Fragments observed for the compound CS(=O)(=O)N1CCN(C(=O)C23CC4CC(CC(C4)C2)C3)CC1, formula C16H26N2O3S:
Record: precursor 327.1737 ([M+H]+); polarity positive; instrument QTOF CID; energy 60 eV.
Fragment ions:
ProductMz;INTENSITY;assignment
77.040;7;
79.056;15;C6H7+
81.071;5;C6H9+
91.055;6;
93.071;25;C7H9+
107.087;18;C8H11+
135.118;100;C10H15+
Ion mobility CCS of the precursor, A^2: 174.1
